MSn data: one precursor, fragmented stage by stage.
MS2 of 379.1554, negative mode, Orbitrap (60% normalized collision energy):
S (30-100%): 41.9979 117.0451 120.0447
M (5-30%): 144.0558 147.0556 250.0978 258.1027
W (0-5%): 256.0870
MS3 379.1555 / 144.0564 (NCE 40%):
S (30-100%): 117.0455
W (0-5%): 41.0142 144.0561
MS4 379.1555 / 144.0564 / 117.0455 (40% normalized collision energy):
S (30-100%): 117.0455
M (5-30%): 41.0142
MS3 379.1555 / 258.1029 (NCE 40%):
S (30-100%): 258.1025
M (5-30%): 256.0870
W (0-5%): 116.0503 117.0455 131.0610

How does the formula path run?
C24H19N4O-, minus C16H13NO gives C8H6N3-, minus CHN gives C7H5N2-
C24H19N4O-, minus C7H7NO gives C17H12N3-
Which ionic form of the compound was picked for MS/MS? [M-H]-. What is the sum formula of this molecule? C24H20N4O. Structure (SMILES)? c12ccccc1c(CC(NC(=O)c1ccccc1)c1nc3ccccc3[nH]1)c[nH]2.
